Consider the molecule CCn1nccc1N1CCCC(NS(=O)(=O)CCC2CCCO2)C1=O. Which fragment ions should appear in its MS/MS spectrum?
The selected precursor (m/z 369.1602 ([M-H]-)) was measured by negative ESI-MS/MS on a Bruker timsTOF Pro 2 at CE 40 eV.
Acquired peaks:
strong (>30%): 163.043 178.054 179.130 341.166
medium (5-30%): 79.981 63.963 82.041 110.073 151.099 84.046 207.126
weak (<5%): 177.113
Ion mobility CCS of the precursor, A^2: 186.6
